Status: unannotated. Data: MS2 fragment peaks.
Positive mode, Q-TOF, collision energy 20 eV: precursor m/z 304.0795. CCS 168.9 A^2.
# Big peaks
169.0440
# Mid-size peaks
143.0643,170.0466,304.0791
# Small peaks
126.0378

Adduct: [M+H]+
Neutral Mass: 303.0711
Precursor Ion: C11H18N3O3S2+
Fragments: 169.0440 C7H9N2OS+, 143.0643 C6H11N2S+, 126.0378 C6H8NS+
Formula: C11H17N3O3S2
Rdbe: 5
Groups: sulfone; urea; thiazole
Smiles: Cc1nc(CCNC(=O)NC2CCS(=O)(=O)C2)cs1
Name: 1-(1,1-dioxo-1lambda6-thiolan-3-yl)-3-[2-(2-methyl-1,3-thiazol-4-yl)ethyl]urea
